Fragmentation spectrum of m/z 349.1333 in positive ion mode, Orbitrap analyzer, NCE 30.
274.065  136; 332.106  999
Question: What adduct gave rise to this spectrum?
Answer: [M+H]+
Question: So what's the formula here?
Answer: C16H20N4O3S
Question: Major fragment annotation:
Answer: 332.106 C16H18N3O3S+, 274.065 C13H12N3O2S+
Question: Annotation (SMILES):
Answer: CC1(C)Cc2c(sc(NC(=O)c3ccn[nH]3)c2C(N)=O)C(C)(C)O1
